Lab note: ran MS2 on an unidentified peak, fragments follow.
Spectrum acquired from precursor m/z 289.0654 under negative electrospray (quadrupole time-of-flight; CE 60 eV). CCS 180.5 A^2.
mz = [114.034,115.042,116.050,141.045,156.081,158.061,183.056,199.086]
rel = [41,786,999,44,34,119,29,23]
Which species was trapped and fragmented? [M-H]-. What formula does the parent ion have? C14H13N2O3S-. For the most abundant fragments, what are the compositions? 141.045 C9H5N2-, 116.050 C8H6N-, 114.034 C8H4N-. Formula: C14H14N2O3S. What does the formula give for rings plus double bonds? 9. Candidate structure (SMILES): O=C(NC1(C(=O)O)CCSC1)c1cccc2[nH]ccc12.
